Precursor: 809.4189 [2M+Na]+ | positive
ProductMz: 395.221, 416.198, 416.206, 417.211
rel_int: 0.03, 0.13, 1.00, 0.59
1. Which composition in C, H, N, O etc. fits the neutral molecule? C22H27N5O2
2. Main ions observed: 416.206 C22H27N5NaO2+
3. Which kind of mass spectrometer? Bruker timsTOF Pro 2
4. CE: 20 eV
5. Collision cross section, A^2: 284.5
